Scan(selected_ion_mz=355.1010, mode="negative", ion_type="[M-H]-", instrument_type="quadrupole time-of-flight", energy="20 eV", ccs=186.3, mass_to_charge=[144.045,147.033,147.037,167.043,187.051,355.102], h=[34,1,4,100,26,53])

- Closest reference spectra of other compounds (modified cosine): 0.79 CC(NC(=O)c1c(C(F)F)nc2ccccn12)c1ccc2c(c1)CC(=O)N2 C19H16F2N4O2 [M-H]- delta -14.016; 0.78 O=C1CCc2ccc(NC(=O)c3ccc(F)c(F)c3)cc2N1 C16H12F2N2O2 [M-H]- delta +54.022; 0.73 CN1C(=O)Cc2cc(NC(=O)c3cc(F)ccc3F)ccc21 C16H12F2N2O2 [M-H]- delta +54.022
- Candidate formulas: C18H14F2N4O2 (-0.6 ppm), C10H18F2N6O4S (+1.3 ppm), C11H19F6N2O2P (-1.6 ppm), C13H14F6N4O (+3.1 ppm), C10H21ClF4N4OS (+6.2 ppm); 101 CHNOPSFCl formulas within 10 ppm
- Deduce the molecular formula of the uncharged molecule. C18H14F2N4O2
- Which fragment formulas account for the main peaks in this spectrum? 187.051 C10H7N2O2-, 167.043 C8H5F2N2-, 144.045 C9H6NO-
- Which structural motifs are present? amide, lactam, benzene ring, pyridine, imidazole
- Structure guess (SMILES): n1c(C(F)F)c(C(=O)NCc2ccc3c(c2)CC(=O)N3)n2ccccc12
- Name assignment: 2-(difluoromethyl)-N-[(2-oxo-2,3-dihydro-1H-indol-5-yl)methyl]imidazo[1,2-a]pyridine-3-carboxamide
